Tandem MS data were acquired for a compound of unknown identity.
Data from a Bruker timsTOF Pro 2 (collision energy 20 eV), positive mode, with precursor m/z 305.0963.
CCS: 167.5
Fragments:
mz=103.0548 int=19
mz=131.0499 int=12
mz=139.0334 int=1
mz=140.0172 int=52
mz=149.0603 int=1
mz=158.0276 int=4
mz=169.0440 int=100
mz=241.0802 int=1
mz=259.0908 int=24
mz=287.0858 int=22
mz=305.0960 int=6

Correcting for [M+H]+, the parent compound comes out at 305.0963 - 1.0073 = 304.0890 Da.
Within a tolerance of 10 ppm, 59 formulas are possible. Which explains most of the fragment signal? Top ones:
C12H17FN2O4S -0.9 ppm, 100%
C15H16N2O3S +2.8 ppm, 100%
C9H17N6O2PS +6.2 ppm, 99%
Coverage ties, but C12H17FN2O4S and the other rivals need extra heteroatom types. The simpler C15H16N2O3S is right (+2.8 ppm; RDBE 9).
Explained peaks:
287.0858 C15H15N2O2S+, loss of water (H2O)
259.0908 C14H15N2OS+, loss of formic acid (or H2O + CO) (CH2O2)
169.0440 C7H9N2OS+, loss of C8H8O2
140.0172 C6H6NOS+, loss of C9H11NO2
103.0548 C8H7+, loss of C7H10N2O3S
Verdict: Cc1nc(C(=O)NCC(C(=O)O)c2ccccc2)c(C)s1 (formula C15H16N2O3S).
